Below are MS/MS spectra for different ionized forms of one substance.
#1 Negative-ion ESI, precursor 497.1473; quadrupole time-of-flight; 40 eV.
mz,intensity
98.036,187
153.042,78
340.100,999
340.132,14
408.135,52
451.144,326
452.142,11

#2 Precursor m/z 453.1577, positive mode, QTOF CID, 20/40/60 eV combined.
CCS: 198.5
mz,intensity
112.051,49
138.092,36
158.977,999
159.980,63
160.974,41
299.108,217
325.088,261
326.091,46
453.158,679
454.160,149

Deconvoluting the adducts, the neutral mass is 452.1491 from 497.1473 as [M+HCOO]-, 452.1504 from 453.1577 as [M+H]+.
Formula	C20H26Cl2N6O2
Fragments	from the [M+HCOO]- precursor, 451.144 C20H25Cl2N6O2-, 340.100 C16H20Cl2N3O-, 153.042 C5H5N4O2-, 98.036 C3H4N3O-
Smiles	Cn1c(CNC(=O)N2CCCC3(CCN(Cc4ccc(Cl)c(Cl)c4)C3)C2)n[nH]c1=O
